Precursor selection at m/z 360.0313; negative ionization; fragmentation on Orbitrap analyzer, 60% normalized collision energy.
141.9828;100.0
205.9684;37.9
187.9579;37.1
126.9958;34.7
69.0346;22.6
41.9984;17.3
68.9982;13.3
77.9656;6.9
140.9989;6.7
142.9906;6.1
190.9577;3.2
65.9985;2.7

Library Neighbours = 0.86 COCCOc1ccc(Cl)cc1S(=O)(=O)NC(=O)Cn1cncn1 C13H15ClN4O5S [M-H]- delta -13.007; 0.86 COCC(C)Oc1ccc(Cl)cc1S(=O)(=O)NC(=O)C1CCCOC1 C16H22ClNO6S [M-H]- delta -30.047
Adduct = [M-H]-
Candidate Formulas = C14H16ClNO6S (-0.3 ppm), C12H12FN3O7S (+1.6 ppm), C13H13F6NS2 (-2.2 ppm); 66 CHNOPSFCl formulas within 5 ppm
Formula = C14H16ClNO6S
Fragments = 205.9684 C6H5ClNO3S-, 187.9579 C6H3ClNO2S-, 126.9958 C6H4ClO-
Smiles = COCCOc1ccc(Cl)cc1S(=O)(=O)NC(=O)C1=COCC1
